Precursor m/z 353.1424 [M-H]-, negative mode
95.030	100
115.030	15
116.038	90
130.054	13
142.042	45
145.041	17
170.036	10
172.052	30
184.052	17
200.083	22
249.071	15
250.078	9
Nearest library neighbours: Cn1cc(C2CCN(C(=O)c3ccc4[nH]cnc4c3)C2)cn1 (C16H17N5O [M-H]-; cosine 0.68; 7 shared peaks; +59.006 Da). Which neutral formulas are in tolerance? C11H21ClF2N8O (+0.5 ppm), C13H27ClN4O3S (+1.2 ppm), C19H19FN4O2 (+1.3 ppm), C12H24FN4O5P (+8.0 ppm); 66 CHNOPSFCl formulas within 10 ppm. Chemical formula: C19H19FN4O2. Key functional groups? amide; benzene ring; imidazole; aryl fluoride. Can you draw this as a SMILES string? CCN(CC(=O)NCc1ccc(F)cc1)C(=O)c1ccc2[nH]cnc2c1. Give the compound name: 2-[1-(1H-1,3-benzodiazol-5-yl)-N-ethylformamido]-N-[(4-fluorophenyl)methyl]acetamide. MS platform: Bruker timsTOF Pro 2. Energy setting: 60 eV. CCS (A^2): 183.8.
